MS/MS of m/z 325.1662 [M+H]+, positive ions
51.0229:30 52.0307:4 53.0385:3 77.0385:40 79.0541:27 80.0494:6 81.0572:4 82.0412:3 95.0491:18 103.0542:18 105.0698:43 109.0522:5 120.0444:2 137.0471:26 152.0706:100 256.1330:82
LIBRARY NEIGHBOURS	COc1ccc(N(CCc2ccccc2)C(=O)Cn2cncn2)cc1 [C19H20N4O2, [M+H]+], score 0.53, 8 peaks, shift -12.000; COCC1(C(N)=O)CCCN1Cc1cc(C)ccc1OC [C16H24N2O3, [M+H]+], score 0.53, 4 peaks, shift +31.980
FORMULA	C18H20N4O2
PRECURSOR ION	C18H21N4O2+
DIAGNOSTIC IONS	77.0385 = phenyl
SMILES	COc1cc(CNn2cnnc2)ccc1OCCc1ccccc1
NAME	N-[3-methoxy-4-(2-phenylethoxy)benzyl]-4H-1,2,4-triazol-4-amine
INSTRUMENT	Orbitrap ID-X, MSn scans merged into one pseudo-MS2
COLLISION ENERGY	NCE 15/20/40/60 merged
